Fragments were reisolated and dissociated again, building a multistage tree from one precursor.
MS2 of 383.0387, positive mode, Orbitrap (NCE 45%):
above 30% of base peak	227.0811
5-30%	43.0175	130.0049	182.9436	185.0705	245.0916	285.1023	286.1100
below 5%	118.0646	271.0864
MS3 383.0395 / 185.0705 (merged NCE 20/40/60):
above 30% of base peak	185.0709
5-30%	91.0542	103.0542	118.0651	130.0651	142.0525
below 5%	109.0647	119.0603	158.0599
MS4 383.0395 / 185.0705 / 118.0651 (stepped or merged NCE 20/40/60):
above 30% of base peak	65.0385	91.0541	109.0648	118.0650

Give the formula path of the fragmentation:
C19H16BrN2O2+, minus C8H7BrO gives C11H9N2O+
Which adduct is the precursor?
[M+H]+
From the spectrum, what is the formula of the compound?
C19H15BrN2O2
What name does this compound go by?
1-[4-(3-bromobenzoyl)-1-(3-methylphenyl)-1H-pyrazol-3-yl]ethanone
Translate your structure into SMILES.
c1(C(=O)c2cccc(Br)c2)cn(-c2cccc(C)c2)nc1C(C)=O
